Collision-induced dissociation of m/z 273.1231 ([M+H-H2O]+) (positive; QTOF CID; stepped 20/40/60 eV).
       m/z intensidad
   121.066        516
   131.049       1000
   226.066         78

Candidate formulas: C15H18N2O4 (-0.9 ppm), C11H22F3O3P (+1.8 ppm), C8H18N8O2S (-3.3 ppm), C15H21ClF2O (+5.1 ppm); 29 CHNOPSFCl formulas within 10 ppm. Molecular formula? C15H18N2O4. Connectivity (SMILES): C(Oc1cccc(C)c1)C(O)CNC(=O)c1cc(C)on1.
